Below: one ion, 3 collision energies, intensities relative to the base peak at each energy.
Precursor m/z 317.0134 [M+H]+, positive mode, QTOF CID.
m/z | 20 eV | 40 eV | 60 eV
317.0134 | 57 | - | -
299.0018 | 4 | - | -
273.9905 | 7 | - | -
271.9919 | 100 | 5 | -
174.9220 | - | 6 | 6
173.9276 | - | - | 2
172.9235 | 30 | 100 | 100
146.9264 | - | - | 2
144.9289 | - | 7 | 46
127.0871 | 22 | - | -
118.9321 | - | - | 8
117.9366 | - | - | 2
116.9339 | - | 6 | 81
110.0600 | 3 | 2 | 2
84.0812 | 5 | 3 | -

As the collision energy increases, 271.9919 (C10H11BrNO3+) gives way to 172.9235 (C5H2BrO2+) as the dominant ion.
Neutral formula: C11H13BrN2O4. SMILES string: NC(=O)C1(O)CCCN(C(=O)c2coc(Br)c2)C1.
